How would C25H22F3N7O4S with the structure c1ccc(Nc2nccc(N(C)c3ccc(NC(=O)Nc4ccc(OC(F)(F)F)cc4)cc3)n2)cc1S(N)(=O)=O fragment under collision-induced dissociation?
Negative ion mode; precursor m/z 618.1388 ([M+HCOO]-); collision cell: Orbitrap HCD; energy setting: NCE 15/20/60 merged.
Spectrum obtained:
79.9807;5
84.9902;10
132.0562;6
144.9913;11
176.0323;3
186.0164;3
196.0180;4
210.0335;46
249.0439;3
263.0591;3
290.1274;17
353.0810;15
354.0880;3
369.1124;100
395.0919;50
572.1321;51
